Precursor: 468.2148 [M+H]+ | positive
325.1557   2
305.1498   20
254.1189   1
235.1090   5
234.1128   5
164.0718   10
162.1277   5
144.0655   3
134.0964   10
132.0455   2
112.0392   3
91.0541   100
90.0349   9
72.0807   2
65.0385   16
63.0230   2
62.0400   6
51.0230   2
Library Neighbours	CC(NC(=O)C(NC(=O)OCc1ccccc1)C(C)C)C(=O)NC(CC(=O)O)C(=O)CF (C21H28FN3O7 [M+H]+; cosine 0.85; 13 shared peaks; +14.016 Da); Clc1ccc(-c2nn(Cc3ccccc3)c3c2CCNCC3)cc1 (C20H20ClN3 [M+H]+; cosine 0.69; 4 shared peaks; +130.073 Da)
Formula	C22H30FN3O7
Class	Hybrid peptides
Smiles	COC(=O)CC(NC(=O)C(C)NC(=O)C(NC(=O)OCc1ccccc1)C(C)C)C(=O)CF
Instrument	Orbitrap ID-X, MSn scans merged into one pseudo-MS2
Collision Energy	NCE 15/20/40/60 merged
